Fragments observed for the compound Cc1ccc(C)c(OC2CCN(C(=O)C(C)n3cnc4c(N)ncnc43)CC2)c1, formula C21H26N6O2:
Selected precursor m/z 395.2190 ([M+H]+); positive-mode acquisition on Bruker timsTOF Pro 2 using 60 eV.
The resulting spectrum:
162.0785=100; 136.0628=46; 148.0625=40; 82.0661=21; 96.0815=17; 119.0358=12; 145.0517=12; 273.1462=9; 110.0971=8; 111.1049=7; 135.0671=6
Ion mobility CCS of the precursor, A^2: 188.4
